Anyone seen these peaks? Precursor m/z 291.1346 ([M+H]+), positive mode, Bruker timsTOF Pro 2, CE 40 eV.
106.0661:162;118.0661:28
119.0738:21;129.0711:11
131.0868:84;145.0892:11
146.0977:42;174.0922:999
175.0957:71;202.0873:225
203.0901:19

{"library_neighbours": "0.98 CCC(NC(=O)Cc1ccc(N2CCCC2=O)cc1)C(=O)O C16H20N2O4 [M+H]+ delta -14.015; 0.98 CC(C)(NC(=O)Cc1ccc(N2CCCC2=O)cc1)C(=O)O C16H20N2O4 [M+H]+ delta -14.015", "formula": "C15H18N2O4", "fragments": "202.0873 C12H12NO2+, 174.0922 C11H12NO+, 106.0661 C7H8N+", "groups": "carboxylic acid; amide; lactam; benzene ring", "smiles": "CC(NC(=O)Cc1ccc(N2CCCC2=O)cc1)C(=O)O"}
